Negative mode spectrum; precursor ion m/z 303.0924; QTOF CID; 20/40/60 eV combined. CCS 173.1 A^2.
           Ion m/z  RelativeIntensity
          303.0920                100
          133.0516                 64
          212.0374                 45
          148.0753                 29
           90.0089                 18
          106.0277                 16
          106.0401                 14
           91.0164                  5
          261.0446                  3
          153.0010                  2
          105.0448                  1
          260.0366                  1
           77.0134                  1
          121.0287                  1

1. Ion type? [M-H]-
2. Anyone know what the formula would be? C14H16N4O2S
3. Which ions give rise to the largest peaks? 261.0446 C11H9N4O2S-, 212.0374 C7H8N4O2S-, 133.0516 C6H5N4-, 90.0089 C4N3-
4. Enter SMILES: CC(C)n1cc(C#N)c(NS(=O)(=O)Cc2ccccc2)n1
